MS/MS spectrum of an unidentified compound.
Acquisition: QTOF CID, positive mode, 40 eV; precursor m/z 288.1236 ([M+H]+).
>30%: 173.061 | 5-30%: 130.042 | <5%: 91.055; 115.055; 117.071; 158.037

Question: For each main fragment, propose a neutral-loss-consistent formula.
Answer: 173.061 C11H9O2+; 130.042 C9H6O+; 115.055 C9H7+
Question: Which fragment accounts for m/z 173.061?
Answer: C11H9O2+
Question: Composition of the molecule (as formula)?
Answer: C16H17NO4
Question: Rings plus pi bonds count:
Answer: 9
Question: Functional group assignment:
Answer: lactone; amide; benzene ring; furan
Question: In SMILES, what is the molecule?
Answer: CCc1ccc2occ(C(=O)NC3CC(C)OC3=O)c2c1
Question: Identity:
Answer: 5-ethyl-N-(5-methyl-2-oxooxolan-3-yl)-1-benzofuran-3-carboxamide
